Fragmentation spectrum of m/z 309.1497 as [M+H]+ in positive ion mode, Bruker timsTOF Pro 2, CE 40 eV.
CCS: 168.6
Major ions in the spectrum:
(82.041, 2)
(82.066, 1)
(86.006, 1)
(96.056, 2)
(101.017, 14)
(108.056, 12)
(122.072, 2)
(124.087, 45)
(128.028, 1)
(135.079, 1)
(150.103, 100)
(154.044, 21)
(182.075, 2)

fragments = 154.044 C6H8N3S+, 150.103 C8H12N3+, 124.087 C6H10N3+, 108.056 C5H6N3+, 101.017 C3H5N2S+
formula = C13H20N6OS
groups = methoxy
smiles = COC(C)c1nsc(NC(C)c2nnc3n2CCCC3)n1
name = 3-(1-methoxyethyl)-N-(1-{5H,6H,7H,8H-[1,2,4]triazolo[4,3-a]pyridin-3-yl}ethyl)-1,2,4-thiadiazol-5-amine
